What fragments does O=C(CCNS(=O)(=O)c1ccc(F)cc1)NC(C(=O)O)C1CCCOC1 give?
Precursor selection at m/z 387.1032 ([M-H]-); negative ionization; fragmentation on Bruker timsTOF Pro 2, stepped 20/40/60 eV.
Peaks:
79.9815:2[H2NO2S-] 110.0418:17 158.0821:7[C7H12NO3-] 168.1035:11[C9H14NO2-] 174.0033:100[C6H5FNO2S-] 212.0931:82[C10H14NO4-] 343.1136:5[C15H20FN2O4S-] 387.1042:54[C16H20FN2O6S-]
CCS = 185.2
